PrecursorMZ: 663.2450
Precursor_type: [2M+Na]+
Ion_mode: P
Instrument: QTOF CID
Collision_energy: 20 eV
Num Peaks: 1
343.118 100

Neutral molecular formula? C18H16N4O2.
